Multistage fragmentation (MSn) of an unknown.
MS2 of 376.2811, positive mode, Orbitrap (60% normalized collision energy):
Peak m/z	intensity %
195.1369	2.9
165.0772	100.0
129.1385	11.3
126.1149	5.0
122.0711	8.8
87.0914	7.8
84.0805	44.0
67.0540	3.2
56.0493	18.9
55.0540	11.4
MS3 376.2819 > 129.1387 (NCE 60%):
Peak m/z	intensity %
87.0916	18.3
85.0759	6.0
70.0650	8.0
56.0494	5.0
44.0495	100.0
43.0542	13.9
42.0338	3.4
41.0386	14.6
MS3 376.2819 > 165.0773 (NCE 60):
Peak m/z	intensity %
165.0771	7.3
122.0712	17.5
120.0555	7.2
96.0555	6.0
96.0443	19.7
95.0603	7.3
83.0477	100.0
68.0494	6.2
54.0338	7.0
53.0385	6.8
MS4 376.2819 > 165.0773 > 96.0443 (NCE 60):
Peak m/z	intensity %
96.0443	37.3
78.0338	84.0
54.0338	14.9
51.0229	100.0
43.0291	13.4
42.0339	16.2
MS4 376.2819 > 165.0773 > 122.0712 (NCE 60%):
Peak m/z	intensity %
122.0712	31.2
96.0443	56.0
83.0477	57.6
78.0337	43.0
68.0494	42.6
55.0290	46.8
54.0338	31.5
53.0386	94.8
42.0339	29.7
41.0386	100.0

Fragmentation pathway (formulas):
C19H34N7O+ -(C12H17N5O)-> C7H17N2+
C19H34N7O+ -(C12H25N3)-> C7H9N4O+ -(C2H3N3)-> C5H6NO+
C19H34N7O+ -(C12H25N3)-> C7H9N4O+ -(CHNO)-> C6H8N3+
{"adduct": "[M+H]+", "formula": "C19H33N7O", "smiles": "CC(C)N1CCN(C2CCN(C(=O)NC3CCc4ncnn4C3)CC2)CC1"}
